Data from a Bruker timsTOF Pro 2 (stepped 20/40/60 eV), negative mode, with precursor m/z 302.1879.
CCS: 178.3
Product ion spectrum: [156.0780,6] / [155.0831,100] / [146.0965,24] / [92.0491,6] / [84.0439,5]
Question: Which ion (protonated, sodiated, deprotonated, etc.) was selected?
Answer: [M-H]-
Question: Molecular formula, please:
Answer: C17H25N3O2
Question: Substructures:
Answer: amide; aniline nitrogen; benzene ring
Question: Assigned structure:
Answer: C1Cc2ccccc2N(CCC(=O)NCC(=O)NCC)C1C
